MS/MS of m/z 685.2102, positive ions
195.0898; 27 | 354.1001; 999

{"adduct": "[2M+Na]+", "neutral_mass": "331.1103", "formula": "C15H17N5O2S", "smiles": "c1cnc(S(=O)(=O)Cc2ncnn2C)n1-c1cccc(C)c1C", "name": "5-({[1-(2,3-dimethylphenyl)-1H-imidazol-2-yl]sulfonyl}methyl)-1-methyl-1H-1,2,4-triazole", "instrument": "Bruker timsTOF Pro 2", "collision_energy": "20/40/60 eV combined", "ccs": "251.2"}
